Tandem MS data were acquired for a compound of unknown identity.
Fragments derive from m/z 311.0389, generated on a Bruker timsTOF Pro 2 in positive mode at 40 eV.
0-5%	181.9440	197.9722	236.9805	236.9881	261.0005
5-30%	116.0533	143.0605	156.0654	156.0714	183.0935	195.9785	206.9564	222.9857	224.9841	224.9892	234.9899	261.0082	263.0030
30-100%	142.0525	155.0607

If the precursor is [M+H]+, then M = 311.0389 - 1.0073 = 310.0316 Da.
Elemental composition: C13H15BrN2O2, -0.2 ppm, RDBE 7.
With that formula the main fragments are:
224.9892 C10H10BrO+, loss of C3H6N2O
222.9857 C9H8BrN2+, loss of C4H8O2
206.9564 C8H4BrN2+, loss of C5H12O2
183.0935 C12H11N2+, loss of CH5BrO2
155.0607 C10H7N2+, loss of C3H9BrO2
143.0605 C9H7N2+, loss of C4H9BrO2
142.0525 C9H6N2+, loss of C4H10BrO2
Proposed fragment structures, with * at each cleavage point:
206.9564 *CN(*)c1ccc(C#N)cc1Br
The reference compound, COC1CC(CO)N(c2ccc(C#N)cc2Br)C1, has the formula C13H15BrN2O2.
